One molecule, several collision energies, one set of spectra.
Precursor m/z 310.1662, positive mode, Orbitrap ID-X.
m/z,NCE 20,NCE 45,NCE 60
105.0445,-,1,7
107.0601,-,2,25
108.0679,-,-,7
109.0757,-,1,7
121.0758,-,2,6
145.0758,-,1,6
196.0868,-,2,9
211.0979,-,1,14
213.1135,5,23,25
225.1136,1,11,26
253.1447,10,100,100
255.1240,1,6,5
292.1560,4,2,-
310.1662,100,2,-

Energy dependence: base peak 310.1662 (C17H20N5O+) at low CE -> 253.1447 (C15H17N4+) at high CE.
1. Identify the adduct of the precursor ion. [M+H]+
2. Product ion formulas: 253.1447 C15H17N4+, 225.1136 C13H13N4+, 213.1135 C12H13N4+, 211.0979 C12H11N4+
3. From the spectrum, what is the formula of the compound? C17H19N5O
4. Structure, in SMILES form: CC1=NOC(CNc2nc(-c3cccnc3)nc3c2CCC3)C1
